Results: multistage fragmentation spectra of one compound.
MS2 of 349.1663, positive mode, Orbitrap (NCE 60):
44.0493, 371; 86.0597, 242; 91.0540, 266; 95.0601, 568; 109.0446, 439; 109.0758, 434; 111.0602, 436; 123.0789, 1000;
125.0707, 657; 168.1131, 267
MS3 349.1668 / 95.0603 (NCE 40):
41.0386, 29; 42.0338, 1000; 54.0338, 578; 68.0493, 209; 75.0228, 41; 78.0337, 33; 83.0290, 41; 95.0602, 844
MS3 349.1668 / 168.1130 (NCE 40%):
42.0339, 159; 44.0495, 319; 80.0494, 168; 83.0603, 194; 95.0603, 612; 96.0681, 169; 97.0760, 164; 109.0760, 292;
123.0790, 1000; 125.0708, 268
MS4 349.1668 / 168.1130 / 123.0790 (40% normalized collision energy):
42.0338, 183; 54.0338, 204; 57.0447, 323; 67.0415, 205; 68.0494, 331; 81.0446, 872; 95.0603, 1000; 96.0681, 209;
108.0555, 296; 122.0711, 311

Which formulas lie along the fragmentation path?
C17H22FN4O3+, minus C12H15FN2O3 gives C5H7N2+
C17H22FN4O3+, minus C9H8FNO2 gives C8H14N3O+, minus C2H5O gives C6H9N3+
{"adduct": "[M+H]+", "formula": "C17H21FN4O3", "smiles": "Cn1cc(C2CN(C(=O)NCc3ccc(CO)c(F)c3)CCO2)cn1"}
